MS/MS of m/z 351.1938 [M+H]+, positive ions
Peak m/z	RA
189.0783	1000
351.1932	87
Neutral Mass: 350.1855
Formula: C19H22N6O
Fragments: 189.0783 C9H9N4O+
Rdbe: 12
Smiles: Cc1nn(C)c(-n2cccn2)c1C(=O)N1CCC(Nc2ccccc2)C1
Instrument: Bruker timsTOF Pro 2
Collision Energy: 20 eV
Ccs: 177.8
